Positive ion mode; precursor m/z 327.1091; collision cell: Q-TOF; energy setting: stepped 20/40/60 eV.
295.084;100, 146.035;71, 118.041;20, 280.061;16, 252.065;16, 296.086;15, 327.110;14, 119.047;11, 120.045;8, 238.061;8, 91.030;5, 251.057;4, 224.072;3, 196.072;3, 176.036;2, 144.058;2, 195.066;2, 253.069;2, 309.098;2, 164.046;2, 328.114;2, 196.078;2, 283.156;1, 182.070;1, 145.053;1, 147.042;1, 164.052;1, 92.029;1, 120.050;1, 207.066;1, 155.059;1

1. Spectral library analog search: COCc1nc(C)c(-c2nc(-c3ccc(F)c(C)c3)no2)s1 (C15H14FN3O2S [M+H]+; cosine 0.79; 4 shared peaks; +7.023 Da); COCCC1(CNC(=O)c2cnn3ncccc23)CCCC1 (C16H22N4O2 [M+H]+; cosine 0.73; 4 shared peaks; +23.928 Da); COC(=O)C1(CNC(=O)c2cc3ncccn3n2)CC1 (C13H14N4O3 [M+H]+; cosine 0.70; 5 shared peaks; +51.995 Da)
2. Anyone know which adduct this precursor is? [M+H]+
3. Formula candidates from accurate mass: C16H14N4O4 (+1.0 ppm), C13H21ClF2N2OS (-4.0 ppm), C12H22O8S (-5.3 ppm); 64 CHNOPSFCl formulas within 10 ppm
4. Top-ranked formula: C16H14N4O4
5. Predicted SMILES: COC(=O)c1cc(OC)ccc1NC(=O)c1cn2cccnc2n1
